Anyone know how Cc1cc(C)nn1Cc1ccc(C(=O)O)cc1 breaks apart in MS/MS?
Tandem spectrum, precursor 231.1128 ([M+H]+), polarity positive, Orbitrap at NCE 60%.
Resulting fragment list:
{m/z = 77.0382 rel = 5, m/z = 79.0538 rel = 5, m/z = 95.0488 rel = 7, m/z = 107.0487 rel = 100, m/z = 135.0437 rel = 16}
